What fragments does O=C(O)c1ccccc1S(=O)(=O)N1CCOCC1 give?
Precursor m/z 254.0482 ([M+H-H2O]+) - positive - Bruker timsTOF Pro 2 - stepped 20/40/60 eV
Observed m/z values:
strong (>30%): 77.0387 [C6H5+] 168.9955 [C7H5O3S+] 210.0221 [C9H8NO3S+] 254.0484 [C11H12NO4S+]
medium (5-30%): 85.0522 [C4H7NO+] 86.0597 [C4H8NO+] 91.0549 102.0338 105.0336 [C7H5O+] 120.0208 [C7H4O2+] 120.0447 146.0601 153.0001 [C7H5O2S+]
weak (<5%): 104.0255 [C7H4O+] 117.0573 165.9959 [C7H4NO2S+]
Collision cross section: 143.9
